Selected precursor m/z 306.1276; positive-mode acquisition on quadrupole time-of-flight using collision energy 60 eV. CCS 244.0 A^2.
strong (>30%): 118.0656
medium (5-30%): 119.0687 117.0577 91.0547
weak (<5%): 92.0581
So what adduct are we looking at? [M+H]+. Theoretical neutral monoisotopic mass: 305.1198. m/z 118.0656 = C8H8N+. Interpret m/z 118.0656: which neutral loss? C7H12N2O2S. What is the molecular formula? C15H19N3O2S. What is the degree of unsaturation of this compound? 8. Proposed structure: CC(C)C1CN(S(=O)(=O)c2ccn(C)n2)c2ccccc21.
